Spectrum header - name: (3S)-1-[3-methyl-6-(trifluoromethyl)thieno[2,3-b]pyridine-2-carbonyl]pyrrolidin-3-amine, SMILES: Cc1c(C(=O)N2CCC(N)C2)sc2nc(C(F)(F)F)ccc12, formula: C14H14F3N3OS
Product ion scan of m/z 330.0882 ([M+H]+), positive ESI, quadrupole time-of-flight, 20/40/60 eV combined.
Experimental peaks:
large [above 30% of base peak]: 244.005 [C10H5F3NOS+]
medium [5-30%]: 330.089 [C14H15F3N3OS+]	172.038	216.009 [C9H5F3NS+]	152.031	196.003 [C9H4F2NS+]
